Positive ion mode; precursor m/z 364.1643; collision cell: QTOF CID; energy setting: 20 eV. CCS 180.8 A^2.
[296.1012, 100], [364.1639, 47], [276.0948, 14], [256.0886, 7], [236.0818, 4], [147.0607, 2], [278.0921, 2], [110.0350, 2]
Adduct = [M+H]+
Candidate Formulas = C17H25F3NO2P (-1.3 ppm), C18H25ClF3NO (-1.8 ppm), C19H20F3N3O (+3.2 ppm), C13H23ClFN7O2 (-4.3 ppm), C19H26NO4P (-8.0 ppm); 69 CHNOPSFCl formulas within 10 ppm
Formula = C19H20F3N3O
Fragments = 296.1012 C14H13F3N3O+, 276.0948 C14H12F2N3O+, 256.0886 C14H11FN3O+, 236.0818 C14H10N3O+
Smiles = O=C(Nc1ccnn1C1CCCC1)C1CC1c1ccccc1C(F)(F)F
Name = N-(1-cyclopentyl-1H-pyrazol-5-yl)-2-[2-(trifluoromethyl)phenyl]cyclopropane-1-carboxamide
